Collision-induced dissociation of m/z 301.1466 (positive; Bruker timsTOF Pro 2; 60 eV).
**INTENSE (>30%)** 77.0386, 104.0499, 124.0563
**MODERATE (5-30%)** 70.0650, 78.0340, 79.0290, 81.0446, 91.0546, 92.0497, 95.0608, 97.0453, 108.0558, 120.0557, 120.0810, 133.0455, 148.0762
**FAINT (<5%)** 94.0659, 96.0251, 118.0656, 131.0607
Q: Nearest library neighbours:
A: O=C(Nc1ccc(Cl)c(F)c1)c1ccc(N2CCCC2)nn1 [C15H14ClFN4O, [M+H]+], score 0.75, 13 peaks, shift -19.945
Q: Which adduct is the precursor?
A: [M+H]+
Q: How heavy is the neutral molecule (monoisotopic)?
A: 300.1386
Q: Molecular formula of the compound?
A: C16H17FN4O
Q: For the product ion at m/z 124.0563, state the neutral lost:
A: C9H11N3O
Q: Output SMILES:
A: Cc1cccc(F)c1NC(=O)c1ccc(N2CCCC2)nn1
